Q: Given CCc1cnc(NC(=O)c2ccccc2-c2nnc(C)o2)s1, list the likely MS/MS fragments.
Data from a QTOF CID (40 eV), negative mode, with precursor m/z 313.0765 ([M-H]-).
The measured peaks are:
Abundant (>30%)	111.0018 / 126.0252 / 145.0407
Less abundant (5-30%)	83.9902 / 102.0345 / 170.0354 / 185.0457 / 256.0557
CCS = 173.1
